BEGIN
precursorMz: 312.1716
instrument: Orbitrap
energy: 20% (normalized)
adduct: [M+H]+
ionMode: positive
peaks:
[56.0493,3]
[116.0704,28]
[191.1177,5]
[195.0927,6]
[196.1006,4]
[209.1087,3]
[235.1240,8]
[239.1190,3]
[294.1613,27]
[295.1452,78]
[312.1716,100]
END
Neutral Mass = 311.1645
Precursor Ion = C15H23FN3O3+
Fragments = 295.1452 C15H20FN2O3+; 294.1613 C15H21FN3O2+; 239.1190 C12H16FN2O2+; 235.1240 C13H16FN2O+; 196.1006 C10H13FN2O+; 195.0927 C10H12FN2O+; 191.1177 C11H15N2O+; 116.0704 C5H10NO2+
Neutral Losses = H3N (ammonia) to 295.1452, H2O (water) to 294.1613
Formula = C15H22FN3O3
Rdbe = 6
Groups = amide; alcohol; primary amine; aniline nitrogen; benzene ring; morpholine; aryl fluoride
Smiles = Fc1cc(N(CC(O)CN)C(C)=O)ccc1N1CCOCC1
Name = BL6BV7F8EG
